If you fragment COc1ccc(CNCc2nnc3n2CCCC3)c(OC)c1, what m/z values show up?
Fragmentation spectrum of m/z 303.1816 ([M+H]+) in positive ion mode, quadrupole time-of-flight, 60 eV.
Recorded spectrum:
65.039   5, 77.039   49 C6H5+, 78.046   30 C6H6+, 91.054   100 C7H7+, 105.034   2 C7H5O+, 106.042   16 C5H4N3+, 121.065   94 C8H9O+, 151.076   9 C9H11O2+
Ion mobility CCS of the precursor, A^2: 170.9
